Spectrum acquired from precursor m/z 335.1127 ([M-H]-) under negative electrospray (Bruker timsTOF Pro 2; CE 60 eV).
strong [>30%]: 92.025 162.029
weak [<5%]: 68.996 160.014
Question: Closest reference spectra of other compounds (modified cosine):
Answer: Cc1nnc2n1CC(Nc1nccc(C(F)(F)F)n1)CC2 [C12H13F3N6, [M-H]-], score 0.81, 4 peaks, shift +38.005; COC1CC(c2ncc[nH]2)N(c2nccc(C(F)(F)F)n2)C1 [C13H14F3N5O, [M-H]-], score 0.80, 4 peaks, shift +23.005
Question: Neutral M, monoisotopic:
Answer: 336.1198
Question: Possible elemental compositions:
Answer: C8H17ClF4N8 (-0.3 ppm), C16H15F3N4O (+0.5 ppm), C9H23F2N4O3PS (+1.0 ppm), C18H19ClF2N2 (-1.5 ppm), C10H20N6O5S (-4.8 ppm); 71 CHNOPSFCl formulas within 10 ppm
Question: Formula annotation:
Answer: C16H15F3N4O
Question: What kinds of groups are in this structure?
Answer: amide; benzene ring; pyrimidine; trifluoromethyl
Question: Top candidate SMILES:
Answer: O=C(NC1CC1)c1cccc(CNc2nccc(C(F)(F)F)n2)c1
